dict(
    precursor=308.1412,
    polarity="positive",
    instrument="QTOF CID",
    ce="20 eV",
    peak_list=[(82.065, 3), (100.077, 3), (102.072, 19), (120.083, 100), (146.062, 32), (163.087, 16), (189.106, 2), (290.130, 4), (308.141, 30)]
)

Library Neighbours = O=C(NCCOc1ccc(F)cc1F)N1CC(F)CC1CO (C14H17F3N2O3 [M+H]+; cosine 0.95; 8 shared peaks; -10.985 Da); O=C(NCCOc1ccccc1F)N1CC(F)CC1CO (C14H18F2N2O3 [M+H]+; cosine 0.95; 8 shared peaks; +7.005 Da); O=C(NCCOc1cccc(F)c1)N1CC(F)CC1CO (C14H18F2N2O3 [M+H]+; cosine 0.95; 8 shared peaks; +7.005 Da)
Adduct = [M+H]+
Neutral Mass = 307.1332
Formula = C15H18FN3O3
Smiles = N#Cc1ccc(OCCNC(=O)N2CC(F)CC2CO)cc1
